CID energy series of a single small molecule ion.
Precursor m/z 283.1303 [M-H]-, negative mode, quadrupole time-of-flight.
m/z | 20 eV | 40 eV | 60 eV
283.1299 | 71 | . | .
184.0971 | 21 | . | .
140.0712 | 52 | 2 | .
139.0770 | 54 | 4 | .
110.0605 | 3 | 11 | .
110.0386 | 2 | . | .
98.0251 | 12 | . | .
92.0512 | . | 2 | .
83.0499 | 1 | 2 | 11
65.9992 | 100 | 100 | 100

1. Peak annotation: 184.0971 C9H14NO3-; 140.0712 C7H10NO2-; 139.0770 C8H11O2-; 110.0605 C6H8NO-; 98.0251 C4H4NO2-; 83.0499 C5H7O-; 65.9992 C3NO-
2. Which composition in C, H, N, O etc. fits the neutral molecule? C13H20N2O5
3. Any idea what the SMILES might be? COc1cc(C(=O)NC(CCO)C2CCOCC2)on1
4. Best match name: N-[3-hydroxy-1-(oxan-4-yl)propyl]-3-methoxy-1,2-oxazole-5-carboxamide
